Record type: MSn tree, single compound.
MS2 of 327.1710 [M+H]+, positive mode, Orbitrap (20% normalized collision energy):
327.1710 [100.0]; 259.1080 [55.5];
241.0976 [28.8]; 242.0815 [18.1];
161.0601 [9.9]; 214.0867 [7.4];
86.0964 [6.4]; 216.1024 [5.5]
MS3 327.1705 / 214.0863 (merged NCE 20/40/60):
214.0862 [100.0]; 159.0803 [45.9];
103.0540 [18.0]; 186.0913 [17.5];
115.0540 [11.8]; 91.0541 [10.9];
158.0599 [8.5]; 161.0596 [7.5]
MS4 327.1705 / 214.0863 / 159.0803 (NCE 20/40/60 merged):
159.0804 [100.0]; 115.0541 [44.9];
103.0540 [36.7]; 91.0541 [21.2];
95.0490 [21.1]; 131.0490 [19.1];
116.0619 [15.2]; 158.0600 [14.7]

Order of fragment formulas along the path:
C19H23N2O3+, minus C6H11NO gives C13H12NO2+, minus C2HNO gives C11H11O+
1. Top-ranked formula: C19H22N2O3
2. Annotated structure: CC1Cc2cc(-c3cc(CC(=O)NC4CCCC4)no3)ccc2O1
